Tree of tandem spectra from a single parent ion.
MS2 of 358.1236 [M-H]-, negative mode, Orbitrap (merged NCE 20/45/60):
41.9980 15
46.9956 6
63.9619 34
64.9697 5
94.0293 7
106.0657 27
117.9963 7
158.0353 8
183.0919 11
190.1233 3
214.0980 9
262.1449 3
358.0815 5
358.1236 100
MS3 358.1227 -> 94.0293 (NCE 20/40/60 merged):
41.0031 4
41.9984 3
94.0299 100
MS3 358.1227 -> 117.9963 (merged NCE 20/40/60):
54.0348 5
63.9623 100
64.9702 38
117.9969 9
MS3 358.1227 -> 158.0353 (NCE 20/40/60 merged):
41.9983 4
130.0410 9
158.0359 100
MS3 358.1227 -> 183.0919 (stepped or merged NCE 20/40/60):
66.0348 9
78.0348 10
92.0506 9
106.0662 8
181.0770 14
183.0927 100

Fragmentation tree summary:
C18H20N3O3S- -(C15H16N2O)-> C3H4NO2S-
C18H20N3O3S- -(C6H9NO3S)-> C12H11N2-
- Formula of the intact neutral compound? C18H21N3O3S
- Candidate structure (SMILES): CN(c1ccccc1)c1ccc(C(=O)NC2CCS(=O)(=O)CC2)cn1
